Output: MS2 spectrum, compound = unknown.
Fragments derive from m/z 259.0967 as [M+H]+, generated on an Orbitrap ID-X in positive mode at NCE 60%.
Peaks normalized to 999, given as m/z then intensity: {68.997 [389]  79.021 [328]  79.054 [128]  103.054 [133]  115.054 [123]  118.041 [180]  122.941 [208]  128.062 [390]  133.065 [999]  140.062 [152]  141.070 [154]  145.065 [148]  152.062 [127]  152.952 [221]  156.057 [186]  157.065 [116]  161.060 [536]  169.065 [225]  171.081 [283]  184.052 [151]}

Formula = C15H14O4
Smiles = c1cc(OC)ccc1C=Cc1cc(OC)cc(=O)o1
Name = Yangonin
